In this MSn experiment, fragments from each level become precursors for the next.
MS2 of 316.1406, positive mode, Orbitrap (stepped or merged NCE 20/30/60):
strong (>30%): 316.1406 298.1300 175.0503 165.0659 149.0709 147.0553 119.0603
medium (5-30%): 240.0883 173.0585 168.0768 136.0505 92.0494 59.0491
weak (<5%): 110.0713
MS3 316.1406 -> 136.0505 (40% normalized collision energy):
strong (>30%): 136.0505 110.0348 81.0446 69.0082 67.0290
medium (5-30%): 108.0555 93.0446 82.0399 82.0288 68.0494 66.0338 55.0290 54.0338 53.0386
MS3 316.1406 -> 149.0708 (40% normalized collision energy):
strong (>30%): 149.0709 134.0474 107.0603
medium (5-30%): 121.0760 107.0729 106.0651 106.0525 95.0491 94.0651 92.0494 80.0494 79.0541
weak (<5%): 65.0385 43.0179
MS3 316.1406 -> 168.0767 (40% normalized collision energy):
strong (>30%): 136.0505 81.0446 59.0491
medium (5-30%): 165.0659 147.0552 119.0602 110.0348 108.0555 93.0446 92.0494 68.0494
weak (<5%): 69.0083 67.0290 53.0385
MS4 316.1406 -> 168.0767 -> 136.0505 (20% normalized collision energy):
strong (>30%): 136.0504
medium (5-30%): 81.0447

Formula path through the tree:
C15H18N5O3+ -(C9H12N2O2)-> C6H6N3O+
C15H18N5O3+ -(C7H9N3O2)-> C8H9N2O+
C15H18N5O3+ -(C8H8N2O)-> C7H10N3O2+ -(CH4O)-> C6H6N3O+
{"adduct": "[M+H]+", "formula": "C15H17N5O3", "smiles": "COCCn1ccc(NC(=O)c2ccc3c(c2)[nH]c(=O)n3C)n1"}
